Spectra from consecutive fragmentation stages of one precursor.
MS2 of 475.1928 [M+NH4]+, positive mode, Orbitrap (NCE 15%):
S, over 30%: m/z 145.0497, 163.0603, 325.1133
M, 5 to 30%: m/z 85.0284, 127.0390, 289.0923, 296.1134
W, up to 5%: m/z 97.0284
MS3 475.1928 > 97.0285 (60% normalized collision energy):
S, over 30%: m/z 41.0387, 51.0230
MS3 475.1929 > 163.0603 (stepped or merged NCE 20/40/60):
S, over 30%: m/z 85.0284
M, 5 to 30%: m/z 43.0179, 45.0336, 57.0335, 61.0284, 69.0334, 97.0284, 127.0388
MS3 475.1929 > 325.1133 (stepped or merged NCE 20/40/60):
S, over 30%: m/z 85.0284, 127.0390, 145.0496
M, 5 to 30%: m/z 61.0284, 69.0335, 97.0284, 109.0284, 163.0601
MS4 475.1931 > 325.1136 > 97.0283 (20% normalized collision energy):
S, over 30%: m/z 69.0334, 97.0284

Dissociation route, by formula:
C20H31N2O11+ -(C15H26N2O9)-> C5H5O2+
C20H31N2O11+ -(C14H20N2O6)-> C6H11O5+
C20H31N2O11+ -(C8H10N2O)-> C12H21O10+ -(C7H16O8)-> C5H5O2+
{"formula": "C20H27NO11", "smiles": "N#CC(OC1OC(COC2OC(CO)C(O)C(O)C2O)C(O)C(O)C1O)c1ccccc1", "reported_from": "Prunus armeniaca, Prunus persica, Prunus domestica and 14 more"}
